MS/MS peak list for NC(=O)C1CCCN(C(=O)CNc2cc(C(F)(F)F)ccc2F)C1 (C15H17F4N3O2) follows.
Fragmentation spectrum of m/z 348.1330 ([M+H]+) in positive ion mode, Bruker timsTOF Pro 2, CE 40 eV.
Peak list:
<peaks>
84.081 (24) "C5H10N+"
94.066 (7) "C6H8N+"
100.076 (7) "C5H10NO+"
112.076 (43) "C6H10NO+"
129.103 (22) "C6H13N2O+"
140.070 (4) "C7H10NO2+"
145.027 (4)
152.071 (19) "C8H10NO2+"
192.044 (100) "C8H6F4N+"
</peaks>
Ion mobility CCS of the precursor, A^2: 173.5
